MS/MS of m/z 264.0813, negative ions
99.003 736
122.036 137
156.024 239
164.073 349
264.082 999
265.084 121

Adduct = [M-H]-
Formula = C12H15N3O2S
Smiles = O=C(CNC(=O)C1CCC2CC21)Nc1nccs1
Name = rac-2-{[(1R,2S,5S)-bicyclo[3.1.0]hexan-2-yl]formamido}-N-(1,3-thiazol-2-yl)acetamide
Instrument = Bruker timsTOF Pro 2
Collision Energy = 20 eV
Ccs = 165.1
